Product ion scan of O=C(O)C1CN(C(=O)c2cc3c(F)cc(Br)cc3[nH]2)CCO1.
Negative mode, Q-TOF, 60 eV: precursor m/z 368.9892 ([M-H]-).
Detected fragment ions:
BIG PEAKS, above 30% of base peak: 78.918 [Br-]; 211.951 [C8H4BrFN-]. MID-SIZE PEAKS, 5-30%: 236.947 [C9H3BrFN2-]; 280.973 [C11H7BrFN2O-]. SMALL PEAKS, below 5%: 132.025 [C8H3FN-]; 210.943; 250.962 [C10H5BrFN2-].
Collision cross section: 171.3
